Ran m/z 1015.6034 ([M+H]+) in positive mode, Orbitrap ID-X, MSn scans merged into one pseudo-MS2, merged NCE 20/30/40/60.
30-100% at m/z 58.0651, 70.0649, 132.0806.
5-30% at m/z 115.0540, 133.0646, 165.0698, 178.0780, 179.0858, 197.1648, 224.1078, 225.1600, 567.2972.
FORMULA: C58H78N8O8
FRAGMENTS: 567.2972 C34H39N4O4+, 225.1600 C12H21N2O2+, 197.1648 C11H21N2O+, 70.0649 C4H8N+, 58.0651 C3H8N+
GROUPS: amide, secondary amine, benzene ring, pyrrolidine, alkyne
SMILES: c12ccccc1C(NC(=O)C1CCCN1C(=O)C(NC(=O)C(C)NC)C1CCCCC1)C(OCC#CC#CCOC1Cc3ccccc3C1NC(=O)C1CCCN1C(=O)C(NC(=O)C(C)NC)C1CCCCC1)C2
